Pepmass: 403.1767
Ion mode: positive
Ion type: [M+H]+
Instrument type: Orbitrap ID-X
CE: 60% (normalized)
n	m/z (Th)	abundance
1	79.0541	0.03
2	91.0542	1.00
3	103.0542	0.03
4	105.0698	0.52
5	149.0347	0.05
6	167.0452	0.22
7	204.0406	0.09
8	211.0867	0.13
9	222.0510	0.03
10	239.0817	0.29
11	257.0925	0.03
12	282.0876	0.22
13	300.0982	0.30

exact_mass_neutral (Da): 402.1692. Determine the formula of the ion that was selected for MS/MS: C23H23N4O3+. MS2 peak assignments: 282.0876 C15H12N3O3+, 239.0817 C14H11N2O2+, 204.0406 C9H6N3O3+, 149.0347 C7H5N2O2+, 105.0698 C8H9+, 91.0542 C7H7+. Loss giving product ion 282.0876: C8H11N. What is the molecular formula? C23H22N4O3. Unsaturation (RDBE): 15. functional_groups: amide, benzene ring, pyrimidine. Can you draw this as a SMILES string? CC(NC(=O)c1cn(C)c2c(=O)n(Cc3ccccc3)c(=O)[nH]c12)c1ccccc1.
